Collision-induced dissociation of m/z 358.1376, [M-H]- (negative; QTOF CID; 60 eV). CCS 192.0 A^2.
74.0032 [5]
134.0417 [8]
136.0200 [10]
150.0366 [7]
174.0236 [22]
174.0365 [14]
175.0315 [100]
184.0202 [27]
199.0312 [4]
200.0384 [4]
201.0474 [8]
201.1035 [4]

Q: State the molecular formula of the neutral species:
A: C19H19F2N3O2
Q: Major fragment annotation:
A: 201.0474 C11H6FN2O-, 184.0202 C11H3FNO-, 74.0032 C5N-
Q: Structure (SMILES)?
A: O=C(Nc1ccnc(Oc2ccc(F)cc2F)c1)N1CCC2CCCC21
